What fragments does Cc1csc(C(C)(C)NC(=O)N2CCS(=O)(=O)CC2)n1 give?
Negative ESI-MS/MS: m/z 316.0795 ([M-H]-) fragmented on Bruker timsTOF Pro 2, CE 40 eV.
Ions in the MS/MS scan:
**HIGH** 63.964 [O2S-]; 98.008 [C4H4NS-]; 134.028 [C4H8NO2S-]
**MID** 78.988 [CH3O2S-]
**LOW** 198.069 [C8H12N3OS-]; 198.073
